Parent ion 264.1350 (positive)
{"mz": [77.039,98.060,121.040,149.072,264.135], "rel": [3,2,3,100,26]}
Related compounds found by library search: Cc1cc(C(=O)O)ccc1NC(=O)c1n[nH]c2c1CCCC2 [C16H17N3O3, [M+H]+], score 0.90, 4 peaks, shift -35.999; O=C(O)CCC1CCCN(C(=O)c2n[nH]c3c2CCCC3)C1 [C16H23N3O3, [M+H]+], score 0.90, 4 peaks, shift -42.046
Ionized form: [M+H]+
What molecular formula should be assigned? C13H17N3O3
Detected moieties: carboxylic acid, amide, pyrrolidine, pyrazole
Structure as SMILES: O=C(O)C1CCN(C(=O)c2n[nH]c3c2CCCC3)C1
Instrument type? Bruker timsTOF Pro 2
Which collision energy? stepped 20/40/60 eV
CCS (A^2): 159.7
